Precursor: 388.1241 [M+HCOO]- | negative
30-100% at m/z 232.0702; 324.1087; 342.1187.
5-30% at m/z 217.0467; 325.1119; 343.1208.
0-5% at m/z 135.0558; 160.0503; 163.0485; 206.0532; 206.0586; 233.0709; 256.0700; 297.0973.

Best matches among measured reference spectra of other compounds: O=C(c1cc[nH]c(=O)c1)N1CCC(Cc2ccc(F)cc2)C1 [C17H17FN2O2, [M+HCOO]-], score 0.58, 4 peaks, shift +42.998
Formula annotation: C14H16F3N5O2
Calculate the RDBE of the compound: 8
Can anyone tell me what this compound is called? 1-ethyl-N-[(1S,2R,3R)-3-hydroxy-2-(1H-pyrazol-1-yl)cyclobutyl]-3-(trifluoromethyl)-1H-pyrazole-4-carboxamide
Give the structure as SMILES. CCn1cc(C(=O)NC2CC(O)C2n2cccn2)c(C(F)(F)F)n1
Instrument: Bruker timsTOF Pro 2
Collision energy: 20 eV
Collision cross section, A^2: 182.1
